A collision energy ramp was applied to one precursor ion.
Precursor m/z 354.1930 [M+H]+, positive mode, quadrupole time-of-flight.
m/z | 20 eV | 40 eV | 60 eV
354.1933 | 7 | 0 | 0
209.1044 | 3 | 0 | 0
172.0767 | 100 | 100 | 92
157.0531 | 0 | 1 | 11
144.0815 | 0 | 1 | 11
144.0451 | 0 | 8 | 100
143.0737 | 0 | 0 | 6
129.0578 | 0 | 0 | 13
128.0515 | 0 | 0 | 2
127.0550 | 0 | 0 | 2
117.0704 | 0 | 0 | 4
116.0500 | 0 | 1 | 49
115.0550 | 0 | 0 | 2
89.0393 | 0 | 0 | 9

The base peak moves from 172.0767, C11H10NO+, at the lowest energy to 144.0451, C9H6NO+, at the highest.
fragments	172.0767 C11H10NO+, 157.0531 C8H5N4+, 144.0815 C10H10N+, 144.0451 C9H6NO+, 129.0578 C9H7N+, 116.0500 C8H6N+
formula	C19H23N5O2
smiles	CCn1cc(C(=O)N2CC(OC)C(c3cn(C)nn3)C2)c2ccccc21
